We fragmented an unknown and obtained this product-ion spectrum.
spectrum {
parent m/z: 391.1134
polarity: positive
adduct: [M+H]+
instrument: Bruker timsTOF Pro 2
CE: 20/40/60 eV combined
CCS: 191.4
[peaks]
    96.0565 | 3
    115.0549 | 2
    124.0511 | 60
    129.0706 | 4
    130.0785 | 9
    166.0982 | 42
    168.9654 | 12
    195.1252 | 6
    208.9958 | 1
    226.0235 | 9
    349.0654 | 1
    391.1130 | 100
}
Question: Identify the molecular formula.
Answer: C18H23BrN4O
Question: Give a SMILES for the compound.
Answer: Cc1cc(NC(=O)N2CC(Cc3ccccc3Br)C2)nn1C(C)C
